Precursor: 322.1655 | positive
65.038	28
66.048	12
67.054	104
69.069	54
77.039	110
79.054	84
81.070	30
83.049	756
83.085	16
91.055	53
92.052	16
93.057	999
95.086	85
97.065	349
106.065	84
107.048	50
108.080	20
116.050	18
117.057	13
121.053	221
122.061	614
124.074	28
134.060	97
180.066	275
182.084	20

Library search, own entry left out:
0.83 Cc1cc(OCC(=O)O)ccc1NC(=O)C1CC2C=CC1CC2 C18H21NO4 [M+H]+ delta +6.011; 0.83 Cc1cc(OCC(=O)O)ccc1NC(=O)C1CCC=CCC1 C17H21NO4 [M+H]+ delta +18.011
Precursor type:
[M+H]+
Neutral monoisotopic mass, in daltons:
321.1576
What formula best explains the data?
C17H23NO5
Determine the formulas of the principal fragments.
180.066 C9H10NO3+, 122.061 C7H8NO+, 121.053 C7H7NO+, 97.065 C6H9O+, 93.057 C6H7N+, 83.049 C5H7O+, 77.039 C6H5+, 67.054 C5H7+
Can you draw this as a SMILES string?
Cc1cc(OCC(=O)O)ccc1NC(=O)C(C)C1CCOCC1
Which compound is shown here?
2-{3-methyl-4-[2-(oxan-4-yl)propanamido]phenoxy}acetic acid
Instrument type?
Bruker timsTOF Pro 2
CE:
60 eV
CCS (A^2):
180.9
